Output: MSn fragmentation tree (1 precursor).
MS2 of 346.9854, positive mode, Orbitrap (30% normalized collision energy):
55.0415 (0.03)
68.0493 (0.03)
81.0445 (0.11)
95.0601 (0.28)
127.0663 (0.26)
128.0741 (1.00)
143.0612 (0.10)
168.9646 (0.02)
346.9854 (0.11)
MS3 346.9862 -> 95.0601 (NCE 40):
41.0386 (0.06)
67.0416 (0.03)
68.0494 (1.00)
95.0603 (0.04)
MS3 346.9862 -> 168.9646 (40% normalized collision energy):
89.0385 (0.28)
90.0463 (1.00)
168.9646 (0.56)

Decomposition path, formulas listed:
C12H13BrFN2O2S+ -(C7H6BrFO2S)-> C5H7N2+
Which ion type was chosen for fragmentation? [M+H]+. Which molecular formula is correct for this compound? C12H12BrFN2O2S. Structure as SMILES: O=S(=O)(Cc1cnn(CCF)c1)c1ccccc1Br.
